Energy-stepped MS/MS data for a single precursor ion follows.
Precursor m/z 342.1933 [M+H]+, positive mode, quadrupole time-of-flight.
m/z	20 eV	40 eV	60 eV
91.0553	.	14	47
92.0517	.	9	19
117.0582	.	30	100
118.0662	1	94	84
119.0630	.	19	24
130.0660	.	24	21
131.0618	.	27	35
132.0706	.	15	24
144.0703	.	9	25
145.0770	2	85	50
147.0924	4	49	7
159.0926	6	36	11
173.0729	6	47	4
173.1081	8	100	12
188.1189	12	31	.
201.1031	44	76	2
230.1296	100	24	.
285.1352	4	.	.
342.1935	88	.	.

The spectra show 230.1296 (C13H16N3O+) as the strongest signal at low energy, with 117.0582 (C8H7N+) taking its place at high energy.
fragments	230.1296 C13H16N3O+, 201.1031 C12H13N2O+, 188.1189 C11H14N3+, 173.1081 C11H13N2+, 173.0729 C10H9N2O+, 159.0926 C10H11N2+, 147.0924 C9H11N2+, 145.0770 C9H9N2+
formula	C18H23N5O2
smiles	CC(C)c1noc(CNC2CC(=O)N(C3CC3)C2c2cccnc2)n1
